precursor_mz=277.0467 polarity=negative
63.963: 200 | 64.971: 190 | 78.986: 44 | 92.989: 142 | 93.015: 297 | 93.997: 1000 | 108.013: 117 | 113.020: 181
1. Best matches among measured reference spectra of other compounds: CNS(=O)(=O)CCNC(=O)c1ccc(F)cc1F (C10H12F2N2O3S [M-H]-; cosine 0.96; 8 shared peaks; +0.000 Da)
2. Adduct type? [M-H]-
3. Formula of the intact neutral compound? C10H12F2N2O3S
4. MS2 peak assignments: 113.020 C6H3F2-; 108.013 C2H6NO2S-; 93.997 CH4NO2S-; 93.015 C6H2F-; 92.989 CH3NO2S-; 78.986 CH3O2S-; 64.971 HO2S-; 63.963 O2S-
5. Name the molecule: 2,5-difluoro-N-[2-(methylsulfamoyl)ethyl]benzamide
6. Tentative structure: CNS(=O)(=O)CCNC(=O)c1cc(F)ccc1F
7. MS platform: Bruker timsTOF Pro 2
8. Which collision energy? 40 eV
9. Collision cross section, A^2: 155.2
